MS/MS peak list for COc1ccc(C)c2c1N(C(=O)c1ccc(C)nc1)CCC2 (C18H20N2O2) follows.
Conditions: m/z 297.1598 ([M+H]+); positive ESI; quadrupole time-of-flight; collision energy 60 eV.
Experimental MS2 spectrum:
Dominant [>30%]: [237.140,209.108,93.058,92.051]
Intermediate [5-30%]: [225.103,221.108,172.077,162.093,160.077,147.068,146.061,145.066,144.082,117.071,115.055,91.055]
CCS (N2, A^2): 170.0
